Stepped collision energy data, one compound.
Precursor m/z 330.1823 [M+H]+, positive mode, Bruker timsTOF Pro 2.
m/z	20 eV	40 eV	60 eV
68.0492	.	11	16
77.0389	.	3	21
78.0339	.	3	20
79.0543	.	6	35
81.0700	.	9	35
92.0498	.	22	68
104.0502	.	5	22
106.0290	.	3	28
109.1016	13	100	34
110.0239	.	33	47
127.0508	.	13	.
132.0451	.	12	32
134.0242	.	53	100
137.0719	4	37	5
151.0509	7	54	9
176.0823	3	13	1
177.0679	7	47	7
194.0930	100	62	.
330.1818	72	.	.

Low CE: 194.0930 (C9H12N3O2+) most intense. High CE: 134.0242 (C7H4NO2+) most intense.
Which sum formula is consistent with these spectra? C18H23N3O3
Structural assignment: NC(=O)c1ncoc1C1C2CC1N(C(=O)C1CCC3(CC1)CC3)C2
